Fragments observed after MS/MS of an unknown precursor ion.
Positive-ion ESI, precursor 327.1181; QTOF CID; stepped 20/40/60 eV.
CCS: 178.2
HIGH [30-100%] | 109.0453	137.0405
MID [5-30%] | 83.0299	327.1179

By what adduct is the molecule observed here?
[M+H]+
Which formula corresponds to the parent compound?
C15H19FN2O3S
Canonical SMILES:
Cc1ccc(C(=O)N2CCN3CCS(=O)(=O)CC3C2)cc1F
